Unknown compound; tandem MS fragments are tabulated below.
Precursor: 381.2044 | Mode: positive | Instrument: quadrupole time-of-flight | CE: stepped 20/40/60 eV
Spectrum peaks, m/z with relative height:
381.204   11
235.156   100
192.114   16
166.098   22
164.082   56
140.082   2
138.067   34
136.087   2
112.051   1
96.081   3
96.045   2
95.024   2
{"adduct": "[M+H]+", "precursor_ion": "C20H25N6O2+", "fragments": "235.156 C12H19N4O+, 192.114 C10H14N3O+, 166.098 C8H12N3O+, 164.082 C8H10N3O+, 138.067 C6H8N3O+", "formula": "C20H24N6O2", "smiles": "C1CN(c2nccc(OCC)n2)CCN1C(C)c1nc2ccccc2c(=O)[nH]1"}
